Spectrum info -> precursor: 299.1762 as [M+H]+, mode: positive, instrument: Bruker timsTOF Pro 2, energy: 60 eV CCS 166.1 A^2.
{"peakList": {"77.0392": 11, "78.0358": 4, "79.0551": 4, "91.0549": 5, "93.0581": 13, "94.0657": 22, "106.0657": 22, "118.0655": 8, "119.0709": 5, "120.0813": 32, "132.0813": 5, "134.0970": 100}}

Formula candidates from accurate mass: C18H22N2O2 (+2.7 ppm), C17H27ClO2 (-3.5 ppm), C8H20F2N8O2 (+4.0 ppm), C13H22F4N2O (+7.0 ppm), C13H20F2N6 (-9.5 ppm); 23 CHNOPSFCl formulas within 10 ppm. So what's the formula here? C18H22N2O2. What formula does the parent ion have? C18H23N2O2+. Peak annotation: 134.0970 C9H12N+; 120.0813 C8H10N+; 94.0657 C6H8N+; 93.0581 C6H7N+; 77.0392 C6H5+. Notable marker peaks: 77.0392 = phenyl. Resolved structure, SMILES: Cc1ccc(C(C)(C)NC(=O)CCOc2ccccc2)cn1. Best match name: N-[2-(6-methylpyridin-3-yl)propan-2-yl]-3-phenoxypropanamide.
